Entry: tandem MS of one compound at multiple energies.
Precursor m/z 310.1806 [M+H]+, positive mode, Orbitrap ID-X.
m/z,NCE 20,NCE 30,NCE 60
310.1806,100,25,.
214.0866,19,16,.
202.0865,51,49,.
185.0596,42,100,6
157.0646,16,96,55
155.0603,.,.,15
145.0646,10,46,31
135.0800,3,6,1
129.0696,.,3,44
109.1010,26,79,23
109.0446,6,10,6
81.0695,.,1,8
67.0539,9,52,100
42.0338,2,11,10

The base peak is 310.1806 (C20H24NO2+) when the collision energy is low and 67.0539 (C5H7+) when it is high.
1. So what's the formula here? C20H23NO2
2. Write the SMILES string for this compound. O=C(COc1ccc2ccccc2c1)NCCC1=CCCCC1
